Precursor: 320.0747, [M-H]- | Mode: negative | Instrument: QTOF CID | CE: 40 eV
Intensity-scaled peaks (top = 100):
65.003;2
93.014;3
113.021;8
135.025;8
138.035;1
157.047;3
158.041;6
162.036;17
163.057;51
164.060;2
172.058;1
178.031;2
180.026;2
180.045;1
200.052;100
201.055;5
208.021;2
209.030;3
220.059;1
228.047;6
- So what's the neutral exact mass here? 321.0813
- Ion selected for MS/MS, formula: C16H12F2NO4-
- Give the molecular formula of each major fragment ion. 228.047 C13H7FNO2-; 162.036 C9H5FNO-; 113.021 C6H3F2-
- To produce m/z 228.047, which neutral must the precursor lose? C3H5FO2
- Which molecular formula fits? C16H13F2NO4
- What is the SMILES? O=C(O)c1coc(C(=O)NC2(c3ccc(F)cc3F)CCC2)c1
